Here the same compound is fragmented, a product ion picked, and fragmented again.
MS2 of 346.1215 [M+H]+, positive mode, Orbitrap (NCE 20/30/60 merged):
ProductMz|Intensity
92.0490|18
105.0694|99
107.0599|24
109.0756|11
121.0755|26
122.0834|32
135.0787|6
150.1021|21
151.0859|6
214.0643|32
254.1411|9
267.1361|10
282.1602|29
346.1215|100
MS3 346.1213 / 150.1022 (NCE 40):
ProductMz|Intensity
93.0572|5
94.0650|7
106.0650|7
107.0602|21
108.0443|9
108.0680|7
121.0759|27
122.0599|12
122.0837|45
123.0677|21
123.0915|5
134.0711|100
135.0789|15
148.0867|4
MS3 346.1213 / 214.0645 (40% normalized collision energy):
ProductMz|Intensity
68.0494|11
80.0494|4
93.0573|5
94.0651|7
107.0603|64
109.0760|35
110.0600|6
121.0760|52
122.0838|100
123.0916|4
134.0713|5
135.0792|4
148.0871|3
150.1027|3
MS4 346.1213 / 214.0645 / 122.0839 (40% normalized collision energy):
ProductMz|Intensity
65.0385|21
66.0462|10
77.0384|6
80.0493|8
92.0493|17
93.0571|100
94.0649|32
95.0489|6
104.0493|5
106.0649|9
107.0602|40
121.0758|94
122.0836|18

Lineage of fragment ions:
C17H20N3O3S+, minus C9H8O3S gives C8H12N3+
C17H20N3O3S+, minus C9H8O gives C8H12N3O2S+, minus CH2NO2S gives C7H10N2+
Formula: C17H19N3O3S
Smiles: c12cc(NC(=O)C(C)c3ccccc3)ccc1N(C)S(=O)(=O)N2C
